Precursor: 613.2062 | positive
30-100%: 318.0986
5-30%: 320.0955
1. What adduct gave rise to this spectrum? [2M+Na]+
2. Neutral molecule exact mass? 295.1088
3. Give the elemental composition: C14H18ClN3O2
4. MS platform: Bruker timsTOF Pro 2
5. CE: 20 eV
6. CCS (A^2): 244.1
